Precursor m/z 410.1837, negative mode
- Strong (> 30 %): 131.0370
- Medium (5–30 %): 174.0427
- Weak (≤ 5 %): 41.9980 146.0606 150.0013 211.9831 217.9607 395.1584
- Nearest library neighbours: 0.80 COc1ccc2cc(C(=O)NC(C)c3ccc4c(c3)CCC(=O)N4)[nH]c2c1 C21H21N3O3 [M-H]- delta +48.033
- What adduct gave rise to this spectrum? [M-H]-
- Mass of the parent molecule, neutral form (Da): 411.1907
- Candidate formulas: C21H25N5O4 (+0.8 ppm), C22H26FN5S (+4.1 ppm), C20H36Cl2FNS (-4.8 ppm); 47 CHNOPSFCl formulas within 5 ppm
- MolecularFormula: C21H25N5O4
- Determine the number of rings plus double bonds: 12
- Key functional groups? amide; methoxy; benzene ring; indole; piperidine; pyrimidine
- Propose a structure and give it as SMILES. COc1ccc2cc(C(=O)NC3CCN(c4cn(C)c(=O)n(C)c4=O)CC3)[nH]c2c1
- MS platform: Orbitrap ID-X
- Collision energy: NCE 60
